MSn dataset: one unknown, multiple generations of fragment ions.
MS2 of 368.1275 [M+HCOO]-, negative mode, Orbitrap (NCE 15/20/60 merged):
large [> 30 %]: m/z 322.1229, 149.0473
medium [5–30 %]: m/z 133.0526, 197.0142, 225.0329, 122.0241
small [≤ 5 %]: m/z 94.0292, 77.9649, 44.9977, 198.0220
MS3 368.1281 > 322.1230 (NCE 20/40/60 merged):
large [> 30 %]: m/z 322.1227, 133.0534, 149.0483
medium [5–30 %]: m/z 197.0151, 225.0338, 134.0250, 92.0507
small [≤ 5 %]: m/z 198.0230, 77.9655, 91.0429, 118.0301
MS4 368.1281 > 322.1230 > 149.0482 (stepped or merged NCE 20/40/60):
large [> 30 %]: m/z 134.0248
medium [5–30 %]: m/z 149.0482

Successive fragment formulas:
C16H22N3O5S- -(CH2O2)-> C15H20N3O3S-
What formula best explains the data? C15H21N3O3S. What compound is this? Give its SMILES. CC(=O)Nc1ccc(S(=O)(=O)N2CC(N3CCCC3)C2)cc1.
